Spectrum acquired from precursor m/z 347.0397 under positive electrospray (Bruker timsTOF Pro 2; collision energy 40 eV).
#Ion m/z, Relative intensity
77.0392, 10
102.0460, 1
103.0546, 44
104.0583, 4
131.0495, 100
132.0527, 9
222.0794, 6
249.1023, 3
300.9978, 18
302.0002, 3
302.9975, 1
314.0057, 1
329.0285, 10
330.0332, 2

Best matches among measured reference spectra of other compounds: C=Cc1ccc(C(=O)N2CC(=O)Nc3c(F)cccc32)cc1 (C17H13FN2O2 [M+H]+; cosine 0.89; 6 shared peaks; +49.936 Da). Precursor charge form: [M+H]+. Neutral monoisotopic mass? 346.0317. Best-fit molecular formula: C16H15BrN2O2. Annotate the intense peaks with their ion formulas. 300.9978 C14H10BrN2O+, 131.0495 C9H7O+, 103.0546 C8H7+. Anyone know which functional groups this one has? amide, benzene ring, pyridine, aryl bromide. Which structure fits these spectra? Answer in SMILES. C=Cc1ccc(C(=O)Nc2cn(CC)cc(Br)c2=O)cc1. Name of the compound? N-(5-bromo-1-ethyl-4-oxo-1,4-dihydropyridin-3-yl)-4-ethenylbenzamide.
